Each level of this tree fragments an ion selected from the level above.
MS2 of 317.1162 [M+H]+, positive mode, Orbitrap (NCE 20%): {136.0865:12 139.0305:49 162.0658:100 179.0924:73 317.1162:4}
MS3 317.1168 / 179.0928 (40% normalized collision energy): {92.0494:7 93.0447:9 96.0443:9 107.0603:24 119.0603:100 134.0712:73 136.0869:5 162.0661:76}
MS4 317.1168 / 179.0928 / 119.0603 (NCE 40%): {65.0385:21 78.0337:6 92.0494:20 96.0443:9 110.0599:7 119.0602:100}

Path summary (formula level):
C16H18ClN4O+, minus C8H7Cl gives C8H11N4O+, minus CH4N2O gives C7H7N2+
- Formula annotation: C16H17ClN4O
- SMILES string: CC(NC(=O)N1CCc2nccnc2C1)c1cccc(Cl)c1
